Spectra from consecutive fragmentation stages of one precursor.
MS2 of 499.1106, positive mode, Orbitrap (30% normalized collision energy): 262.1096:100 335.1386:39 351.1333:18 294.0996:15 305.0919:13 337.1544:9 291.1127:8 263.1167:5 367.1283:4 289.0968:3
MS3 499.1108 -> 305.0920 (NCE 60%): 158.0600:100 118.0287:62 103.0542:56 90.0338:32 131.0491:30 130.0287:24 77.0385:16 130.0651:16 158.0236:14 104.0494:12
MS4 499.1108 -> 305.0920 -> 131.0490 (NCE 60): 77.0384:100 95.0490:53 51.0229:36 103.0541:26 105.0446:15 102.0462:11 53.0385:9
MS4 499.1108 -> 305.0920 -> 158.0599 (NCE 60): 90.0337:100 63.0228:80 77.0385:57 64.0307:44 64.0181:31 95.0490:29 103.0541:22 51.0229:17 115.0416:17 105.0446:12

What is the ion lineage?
C23H23N4O5S2+ -(C5H10N2O2S2)-> C18H13N2O3+ -(C9H6N2O2)-> C9H7O+
C23H23N4O5S2+ -(C5H10N2O2S2)-> C18H13N2O3+ -(C8H5NO2)-> C10H8NO+
1. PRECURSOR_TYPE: [M+H]+
2. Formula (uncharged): C23H22N4O5S2
3. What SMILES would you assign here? CCOC(=O)C1(C)C=C(Nc2ccc(S(=O)(=O)Nc3nccs3)cc2)C(=O)N1c1ccccc1
4. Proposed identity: ethyl 2-methyl-5-oxo-1-phenyl-4-[4-(1,3-thiazol-2-ylsulfamoyl)anilino]pyrrole-2-carboxylate
